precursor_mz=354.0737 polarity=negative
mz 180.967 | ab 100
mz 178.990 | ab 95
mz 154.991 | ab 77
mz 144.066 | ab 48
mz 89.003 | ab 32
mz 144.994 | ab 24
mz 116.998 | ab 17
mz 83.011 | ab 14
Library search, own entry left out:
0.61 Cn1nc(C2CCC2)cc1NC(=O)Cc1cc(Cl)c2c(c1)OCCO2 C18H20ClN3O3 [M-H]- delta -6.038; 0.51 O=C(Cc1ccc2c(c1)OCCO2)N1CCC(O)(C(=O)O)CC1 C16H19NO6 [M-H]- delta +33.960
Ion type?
[M-H]-
Candidate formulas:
C8H21ClF2N5O2PS (-0.1 ppm), C10H19ClN5O5P (-0.7 ppm), C16H18ClNO6 (-3.6 ppm), C17H22ClNOS2 (-6.1 ppm); 112 CHNOPSFCl formulas within 10 ppm
Give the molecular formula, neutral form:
C16H18ClNO6
Identify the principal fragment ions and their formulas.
178.990 C9H4ClO2-, 154.991 C7H4ClO2-, 144.994 C8HO3-, 144.066 C6H10NO3-, 116.998 C7HO2-, 89.003 C6HO-
Rings/DBs:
8
Structure, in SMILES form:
O=C(O)CC1CN(C(=O)Cc2cc(Cl)c3c(c2)OCCO3)CCO1
MS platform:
Bruker timsTOF Pro 2
Collision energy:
60 eV
Collision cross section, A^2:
185.3
